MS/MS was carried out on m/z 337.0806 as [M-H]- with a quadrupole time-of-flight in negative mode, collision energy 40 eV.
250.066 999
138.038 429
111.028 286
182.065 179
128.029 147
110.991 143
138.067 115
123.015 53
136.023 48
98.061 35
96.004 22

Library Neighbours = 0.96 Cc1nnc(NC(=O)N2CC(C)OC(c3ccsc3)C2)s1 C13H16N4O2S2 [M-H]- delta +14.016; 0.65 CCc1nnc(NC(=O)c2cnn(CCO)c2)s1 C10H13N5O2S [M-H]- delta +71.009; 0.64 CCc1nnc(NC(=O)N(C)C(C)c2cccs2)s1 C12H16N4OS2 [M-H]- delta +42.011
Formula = C14H18N4O2S2
Fragments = 182.065 C9H12NOS-; 138.038 C7H8NS-; 111.028 C6H7S-
Rdbe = 8
Groups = urea, morpholine, thiophene
Smiles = C1(c2ccsc2)CN(C(=O)Nc2nnc(CC)s2)CC(C)O1
